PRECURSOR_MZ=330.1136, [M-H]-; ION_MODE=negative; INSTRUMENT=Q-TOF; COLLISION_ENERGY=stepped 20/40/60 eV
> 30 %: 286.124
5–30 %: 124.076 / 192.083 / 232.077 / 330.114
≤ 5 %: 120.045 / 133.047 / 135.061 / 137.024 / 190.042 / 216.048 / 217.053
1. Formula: C18H18FNO4
2. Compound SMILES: CN(Cc1cc(C(=O)O)c(C)o1)C(=O)C1CC1c1ccc(F)cc1
3. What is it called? 5-({1-[2-(4-fluorophenyl)cyclopropyl]-N-methylformamido}methyl)-2-methylfuran-3-carboxylic acid
